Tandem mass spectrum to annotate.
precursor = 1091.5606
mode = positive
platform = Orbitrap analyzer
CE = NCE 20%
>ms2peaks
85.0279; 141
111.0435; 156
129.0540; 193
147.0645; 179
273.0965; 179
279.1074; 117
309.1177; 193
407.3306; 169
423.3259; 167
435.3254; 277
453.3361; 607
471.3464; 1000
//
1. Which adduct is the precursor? [M+H]+
2. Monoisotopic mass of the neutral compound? 1090.5560
3. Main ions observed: 309.1177 C12H21O9+; 273.0965 C12H17O7+; 147.0645 C6H11O4+; 129.0540 C6H9O3+; 85.0279 C4H5O2+
4. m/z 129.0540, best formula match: C6H9O3+
5. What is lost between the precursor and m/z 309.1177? C41H66O14
6. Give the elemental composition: C53H86O23
7. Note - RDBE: 11
8. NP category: Terpenoids / Triterpenoids
9. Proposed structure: CC1OC(OC2C(OC(=O)C34CCC(C)(C)CC3C3=CCC5C6(C)CC(O)C(OC7OC(CO)C(O)C(O)C7O)C(C)(CO)C6CCC5(C)C3(C)CC4)OC(CO)C(O)C2O)C(O)C(O)C1OC1OCC(O)C(O)C1O
10. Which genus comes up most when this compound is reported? Polygala
